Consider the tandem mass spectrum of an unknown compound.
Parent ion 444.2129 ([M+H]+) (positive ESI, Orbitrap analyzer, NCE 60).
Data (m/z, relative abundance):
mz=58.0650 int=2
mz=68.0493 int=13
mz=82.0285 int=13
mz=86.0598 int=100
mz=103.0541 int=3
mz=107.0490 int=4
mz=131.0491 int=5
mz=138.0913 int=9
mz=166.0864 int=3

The [M+H]+ assignment implies a neutral mass of 444.2129 - 1.0073 = 443.2056 Da.
The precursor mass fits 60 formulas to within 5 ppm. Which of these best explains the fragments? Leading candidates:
C23H29N3O6 0.0 ppm, 100%
C16H29N9O4S -1.6 ppm, 100%
C18H30ClN7O4 +1.9 ppm, 100%
C17H30N7O5P +2.3 ppm, 100%
C24H25N7O2 -3.0 ppm, 100%
The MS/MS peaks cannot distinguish C23H29N3O6 from C24H25N7O2. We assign C23H29N3O6 (0.0 ppm error, RDBE 11).
Sub-formulas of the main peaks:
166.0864 C9H12NO2+, loss of C14H18N2O4
138.0913 C8H12NO+, loss of C15H18N2O5
131.0491 C9H7O+, loss of C14H23N3O5
107.0490 C7H7O+, loss of C16H23N3O5
103.0541 C8H7+, loss of C15H23N3O6
86.0598 C4H8NO+, loss of C19H22N2O5
82.0285 C4H4NO+, loss of C19H26N2O5
68.0493 C4H6N+, loss of C19H24N2O6
Each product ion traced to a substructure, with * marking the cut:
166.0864 *C(=O)C(c1cc(C)no1)C(C)C
138.0913 *C(c1cc(C)no1)C(C)C
131.0491 *C(=O)CC(*)c1ccccc1
103.0541 *CC(*)c1ccccc1
The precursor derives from VHL Ligand 8 (C23H29N3O6), SMILES Cc1cc(C(C(=O)N2CC(O)CC2C(=O)NC(CC(=O)O)c2ccccc2)C(C)C)on1.
